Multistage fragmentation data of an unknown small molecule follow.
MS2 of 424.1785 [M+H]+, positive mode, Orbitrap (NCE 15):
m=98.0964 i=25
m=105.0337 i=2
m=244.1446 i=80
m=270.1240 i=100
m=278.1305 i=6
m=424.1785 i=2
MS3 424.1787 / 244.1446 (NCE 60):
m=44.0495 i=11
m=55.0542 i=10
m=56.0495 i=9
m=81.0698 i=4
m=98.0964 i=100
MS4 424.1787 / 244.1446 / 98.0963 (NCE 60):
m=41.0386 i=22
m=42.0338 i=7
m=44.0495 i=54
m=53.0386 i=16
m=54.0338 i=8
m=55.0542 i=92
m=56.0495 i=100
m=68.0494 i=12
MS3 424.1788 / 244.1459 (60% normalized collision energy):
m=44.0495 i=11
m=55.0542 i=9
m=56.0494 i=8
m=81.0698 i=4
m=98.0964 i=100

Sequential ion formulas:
C22H23FN5O3+, minus C8H5FN2O2 gives C14H18N3O+, minus C8H6N2O gives C6H12N+
Question: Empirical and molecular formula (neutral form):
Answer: C22H22FN5O3
Question: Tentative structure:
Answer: NC(=O)c1cc(NC(=O)N2CCCCCC2c2noc(-c3ccccc3)n2)ccc1F
